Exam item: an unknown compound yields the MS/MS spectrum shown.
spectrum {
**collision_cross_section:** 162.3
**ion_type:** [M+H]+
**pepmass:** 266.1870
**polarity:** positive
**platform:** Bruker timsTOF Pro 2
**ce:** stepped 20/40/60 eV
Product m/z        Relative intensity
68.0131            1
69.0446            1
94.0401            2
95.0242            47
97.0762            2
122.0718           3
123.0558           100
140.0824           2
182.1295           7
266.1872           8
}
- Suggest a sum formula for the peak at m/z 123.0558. C6H7N2O+
- Predicted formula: C14H23N3O2
- Structure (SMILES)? CCn1cc(C(=O)N(C(C)C)C2CCOCC2)cn1
- Identified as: 1-ethyl-N-(oxan-4-yl)-N-(propan-2-yl)-1H-pyrazole-4-carboxamide
